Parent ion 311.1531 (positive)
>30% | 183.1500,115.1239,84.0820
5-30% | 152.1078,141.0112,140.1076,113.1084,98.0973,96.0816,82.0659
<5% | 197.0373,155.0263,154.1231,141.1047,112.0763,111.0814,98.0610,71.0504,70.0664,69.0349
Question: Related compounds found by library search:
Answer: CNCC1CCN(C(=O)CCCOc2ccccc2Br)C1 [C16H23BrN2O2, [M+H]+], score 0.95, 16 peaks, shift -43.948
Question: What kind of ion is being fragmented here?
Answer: [M+H]+
Question: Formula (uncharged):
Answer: C16H23ClN2O2
Question: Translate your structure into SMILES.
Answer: CNCC1CCN(C(=O)CCCOc2ccccc2Cl)C1
Question: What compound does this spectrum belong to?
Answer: 4-(2-chlorophenoxy)-1-{3-[(methylamino)methyl]pyrrolidin-1-yl}butan-1-one
Question: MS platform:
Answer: Bruker timsTOF Pro 2
Question: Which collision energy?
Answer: 40 eV
Question: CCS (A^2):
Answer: 163.6
